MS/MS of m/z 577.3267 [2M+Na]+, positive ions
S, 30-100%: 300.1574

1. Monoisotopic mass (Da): 277.1678
2. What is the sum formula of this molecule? C16H23NO3
3. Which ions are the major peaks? 300.1574 C16H23NNaO3+
4. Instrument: Bruker timsTOF Pro 2
5. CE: 20/40/60 eV combined
6. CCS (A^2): 234.9
